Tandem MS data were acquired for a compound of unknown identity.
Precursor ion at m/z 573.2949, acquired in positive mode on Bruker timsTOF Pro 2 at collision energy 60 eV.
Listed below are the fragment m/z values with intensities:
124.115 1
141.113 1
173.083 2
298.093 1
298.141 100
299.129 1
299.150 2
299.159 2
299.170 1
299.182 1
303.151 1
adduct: [2M+Na]+
neutral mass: 275.1521
precursor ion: C32H42N2NaO6+
fragments: 298.141 C16H21NNaO3+
formula: C16H21NO3
rdbe: 7
groups: amide, benzene ring
smiles: CCC1CN(C(=O)C2CCCOC2)c2ccccc2O1
